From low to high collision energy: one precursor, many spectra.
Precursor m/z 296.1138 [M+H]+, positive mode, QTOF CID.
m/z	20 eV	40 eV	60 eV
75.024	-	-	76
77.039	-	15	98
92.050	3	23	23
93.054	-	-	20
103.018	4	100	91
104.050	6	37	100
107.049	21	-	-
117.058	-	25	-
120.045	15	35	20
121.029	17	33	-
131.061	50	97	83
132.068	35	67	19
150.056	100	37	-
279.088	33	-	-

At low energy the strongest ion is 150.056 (C8H8NO2+), but at high energy 104.050 (C7H6N+) outgrows it.
FORMULA: C15H13N5O2
SMILES: NC(=O)c1ccc(OCc2nnnn2-c2ccccc2)cc1
NAME: 4-[(1-phenyl-1H-1,2,3,4-tetrazol-5-yl)methoxy]benzamide
